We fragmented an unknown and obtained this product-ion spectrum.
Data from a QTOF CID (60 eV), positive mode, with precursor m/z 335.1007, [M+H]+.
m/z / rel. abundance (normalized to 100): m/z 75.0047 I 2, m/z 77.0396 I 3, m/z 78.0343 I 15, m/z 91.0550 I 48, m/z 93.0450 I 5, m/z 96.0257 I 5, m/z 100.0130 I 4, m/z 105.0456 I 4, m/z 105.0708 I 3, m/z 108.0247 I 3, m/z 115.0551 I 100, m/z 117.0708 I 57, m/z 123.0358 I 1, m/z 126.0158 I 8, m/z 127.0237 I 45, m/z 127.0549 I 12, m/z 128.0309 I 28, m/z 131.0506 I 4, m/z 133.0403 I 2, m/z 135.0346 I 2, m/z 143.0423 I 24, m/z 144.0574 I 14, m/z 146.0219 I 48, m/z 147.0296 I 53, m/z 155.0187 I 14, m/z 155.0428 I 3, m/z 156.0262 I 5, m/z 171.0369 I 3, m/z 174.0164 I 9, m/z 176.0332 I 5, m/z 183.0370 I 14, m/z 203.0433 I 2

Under [M+H]+, neutral M equals 335.1007 - 1.0073 = 334.0934 Da.
Mass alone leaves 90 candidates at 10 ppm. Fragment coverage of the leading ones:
C12H19FN4O2S2 +0.2 ppm, 100%
C12H11FN8O3 -1.2 ppm, 100%
C17H13F3N2O2 +1.5 ppm, 100%
C14H14F4N2O3 -1.9 ppm, 100%
Fragment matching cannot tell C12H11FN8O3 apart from C17H13F3N2O2; the correct formula is C17H13F3N2O2 (+1.5 ppm, RDBE 11).
Working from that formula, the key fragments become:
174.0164 C7H3F3NO+, loss of C10H11NO
147.0296 C6H4F3N+, loss of C11H10NO2
146.0219 C6H3F3N+, loss of C11H11NO2
144.0574 C10H8O+, loss of C7H6F3N2O
128.0309 C6H4F2N+, loss of C11H10FNO2
93.0450 C5H5N2+, loss of C12H9F3O2
78.0343 C5H4N+, loss of C12H10F3NO2
Q: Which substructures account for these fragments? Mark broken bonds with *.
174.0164 *C(=O)c1ccc(C(F)(F)F)nc1
147.0296 *c1ccc(C(F)(F)F)nc1
146.0219 *c1ccc(C(F)(F)F)nc1
144.0574 *CCc1cc2ccccc2o1
Annotation: O=C(NCCc1cc2ccccc2o1)c1ccc(C(F)(F)F)nc1, C17H13F3N2O2
